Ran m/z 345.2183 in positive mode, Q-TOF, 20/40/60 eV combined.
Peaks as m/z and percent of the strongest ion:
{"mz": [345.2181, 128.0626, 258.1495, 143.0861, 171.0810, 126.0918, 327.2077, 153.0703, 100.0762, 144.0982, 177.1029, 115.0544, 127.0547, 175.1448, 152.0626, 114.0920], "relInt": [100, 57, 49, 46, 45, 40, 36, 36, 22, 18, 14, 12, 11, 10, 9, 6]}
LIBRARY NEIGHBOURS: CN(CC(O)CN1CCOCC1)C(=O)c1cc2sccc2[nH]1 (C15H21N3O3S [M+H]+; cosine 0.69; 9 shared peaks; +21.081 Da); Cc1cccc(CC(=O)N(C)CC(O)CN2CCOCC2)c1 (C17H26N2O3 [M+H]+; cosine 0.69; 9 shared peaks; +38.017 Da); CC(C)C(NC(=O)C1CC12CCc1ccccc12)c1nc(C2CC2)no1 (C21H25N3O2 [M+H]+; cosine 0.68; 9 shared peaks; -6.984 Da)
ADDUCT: [M+H]+
NEUTRAL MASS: 344.2100
FORMULA: C20H28N2O3
SMILES: CN(CC(O)CN1CCOCC1)C(=O)C1CC12CCc1ccccc12
NAME: N-[2-hydroxy-3-(morpholin-4-yl)propyl]-N-methyl-2',3'-dihydrospiro[cyclopropane-1,1'-indene]-3-carboxamide
